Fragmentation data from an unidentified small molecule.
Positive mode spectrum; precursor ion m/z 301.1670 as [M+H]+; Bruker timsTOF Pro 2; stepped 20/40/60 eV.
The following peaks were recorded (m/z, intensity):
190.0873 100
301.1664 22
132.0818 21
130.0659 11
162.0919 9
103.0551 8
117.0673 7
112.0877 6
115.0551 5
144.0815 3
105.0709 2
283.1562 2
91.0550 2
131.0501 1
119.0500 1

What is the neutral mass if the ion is [M+H]+? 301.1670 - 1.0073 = 300.1597 Da.
The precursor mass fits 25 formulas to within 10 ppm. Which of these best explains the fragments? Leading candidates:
C9H20N10S +1.4 ppm, 92%
C16H20N4O2 +3.7 ppm, 100%
C9H17FN10O +8.8 ppm, 96%
On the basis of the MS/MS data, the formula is C16H20N4O2 (+3.7 ppm; 9 rings and double bonds).
Fragment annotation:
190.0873 C11H12NO2+, loss of C5H9N3
162.0919 C10H12NO+, loss of C6H9N3O
132.0818 C9H10N+, loss of C7H11N3O2
130.0659 C9H8N+, loss of C7H13N3O2
115.0551 C9H7+, loss of C7H14N4O2
112.0877 C5H10N3+, loss of C11H11NO2
103.0551 C8H7+, loss of C8H14N4O2
Answer: C16H20N4O2, CCc1nnc(CN2Cc3ccccc3C(C(=O)O)C2)n1C
